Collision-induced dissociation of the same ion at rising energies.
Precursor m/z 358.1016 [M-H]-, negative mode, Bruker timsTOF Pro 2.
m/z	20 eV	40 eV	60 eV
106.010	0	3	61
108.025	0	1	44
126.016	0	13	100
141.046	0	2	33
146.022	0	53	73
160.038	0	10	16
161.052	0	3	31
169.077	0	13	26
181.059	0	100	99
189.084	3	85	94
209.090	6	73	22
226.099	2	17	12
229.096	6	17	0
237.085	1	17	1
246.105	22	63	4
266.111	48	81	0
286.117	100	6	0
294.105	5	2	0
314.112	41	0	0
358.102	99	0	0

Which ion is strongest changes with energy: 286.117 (C13H15F3N3O-) at the low end, 126.016 (C6H2F2N-) at the high end.
fragments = 314.112 C14H15F3N3O2-, 286.117 C13H15F3N3O-, 266.111 C13H14F2N3O-, 237.085 C12H11F2N2O-, 229.096 C11H12F3N2-, 226.099 C13H12N3O-, 146.022 C6H3F3N-, 126.016 C6H2F2N-
formula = C15H16F3N3O4
name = (2S,5S)-5-(methylcarbamoyl)-1-[5-(trifluoromethyl)pyridine-2-carbonyl]piperidine-2-carboxylic acid
smiles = c1cc(C(F)(F)F)cnc1C(=O)N1CC(C(=O)NC)CCC1C(=O)O
